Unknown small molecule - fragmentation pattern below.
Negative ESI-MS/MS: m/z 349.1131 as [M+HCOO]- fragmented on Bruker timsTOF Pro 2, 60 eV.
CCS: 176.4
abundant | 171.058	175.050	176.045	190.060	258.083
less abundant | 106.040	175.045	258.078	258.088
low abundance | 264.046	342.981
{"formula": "C12H15F3N4O2", "smiles": "c1(C(F)(F)F)cc(C)nc(N2CCCC(O)(C(N)=O)C2)n1"}
